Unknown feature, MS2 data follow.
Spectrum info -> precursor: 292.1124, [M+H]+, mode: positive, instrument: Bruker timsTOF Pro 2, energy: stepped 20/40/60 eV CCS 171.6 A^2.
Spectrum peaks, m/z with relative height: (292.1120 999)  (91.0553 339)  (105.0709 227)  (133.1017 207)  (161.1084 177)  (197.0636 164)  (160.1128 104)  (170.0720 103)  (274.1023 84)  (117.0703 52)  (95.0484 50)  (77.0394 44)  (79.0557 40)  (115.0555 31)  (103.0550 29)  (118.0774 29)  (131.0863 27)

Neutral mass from [M+H]+: 292.1124 - 1.0073 = 291.1051 Da.
We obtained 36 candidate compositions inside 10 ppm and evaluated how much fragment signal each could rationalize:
C9H12F3N7O -1.4 ppm, 100%
C14H17N3O2S +3.4 ppm, 100%
C11H13N7O3 -9.8 ppm, 100%
Candidates C14H17N3O2S and C11H13N7O3 explain the spectrum equally; C14H17N3O2S is correct (+3.4 ppm, RDBE 8).
Fragments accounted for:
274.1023 C14H16N3OS+, loss of water (H2O)
197.0636 C10H13O2S+, loss of C4H5N3
133.1017 C10H13+, loss of C4H5N3O2S
117.0703 C9H9+, loss of C5H9N3O2S
115.0555 C9H7+, loss of C5H11N3O2S
105.0709 C8H9+, loss of C6H9N3O2S
91.0553 C7H7+, loss of C7H11N3O2S; benzyl/tropylium
79.0557 C6H7+, loss of C8H11N3O2S
77.0394 C6H5+, loss of C8H13N3O2S; phenyl
Suggested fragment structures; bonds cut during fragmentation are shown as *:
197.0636 *S(=O)(=O)c1ccc(C(C)CC)cc1
133.1017 *c1ccc(C(C)CC)cc1
105.0709 *c1ccc(C(*)C)cc1
79.0557 *c1ccc(*)cc1
What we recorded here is 4-(butan-2-yl)-N-(pyrazin-2-yl)benzene-1-sulfonamide, with formula C14H17N3O2S and SMILES CCC(C)c1ccc(S(=O)(=O)Nc2cnccn2)cc1.
